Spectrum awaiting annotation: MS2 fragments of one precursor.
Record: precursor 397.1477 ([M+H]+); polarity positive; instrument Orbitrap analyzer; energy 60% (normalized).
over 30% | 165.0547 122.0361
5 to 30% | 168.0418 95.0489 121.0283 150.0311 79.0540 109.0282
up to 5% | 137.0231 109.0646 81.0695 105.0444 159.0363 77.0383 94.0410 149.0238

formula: C18H19F3N4O3
smiles: COc1cccc(C(=O)N2CCN(c3ccc(C(F)(F)F)nn3)CC2)c1OC
